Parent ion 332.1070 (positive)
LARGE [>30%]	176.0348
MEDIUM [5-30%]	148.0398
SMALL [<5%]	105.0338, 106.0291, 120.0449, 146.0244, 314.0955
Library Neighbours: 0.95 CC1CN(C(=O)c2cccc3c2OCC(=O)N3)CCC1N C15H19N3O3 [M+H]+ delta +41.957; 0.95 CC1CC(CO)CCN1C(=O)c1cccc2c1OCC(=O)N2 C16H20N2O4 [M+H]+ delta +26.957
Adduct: [M+H]+
Formula: C16H17N3O3S
Precursor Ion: C16H18N3O3S+
Smiles: CC(C)(C)c1csc(NC(=O)c2cccc3c2OCC(=O)N3)n1
Name: N-(4-tert-butyl-1,3-thiazol-2-yl)-3-oxo-3,4-dihydro-2H-1,4-benzoxazine-8-carboxamide
Instrument: Bruker timsTOF Pro 2
Collision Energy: 40 eV
Ccs: 179.5
